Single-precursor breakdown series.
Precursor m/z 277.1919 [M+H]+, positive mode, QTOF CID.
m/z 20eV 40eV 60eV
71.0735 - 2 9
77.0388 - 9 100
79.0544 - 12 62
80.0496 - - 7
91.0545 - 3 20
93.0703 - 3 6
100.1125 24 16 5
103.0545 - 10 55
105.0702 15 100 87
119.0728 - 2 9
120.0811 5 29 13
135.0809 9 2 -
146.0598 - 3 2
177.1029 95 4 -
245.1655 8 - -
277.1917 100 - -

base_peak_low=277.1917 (C16H25N2O2+); base_peak_high=77.0388 (C6H5+)
From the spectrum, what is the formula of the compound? C16H24N2O2. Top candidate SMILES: COCc1cccc(CNC(=O)N(C)C(C)C2CC2)c1. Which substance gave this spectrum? 3-(1-cyclopropylethyl)-1-{[3-(methoxymethyl)phenyl]methyl}-3-methylurea.
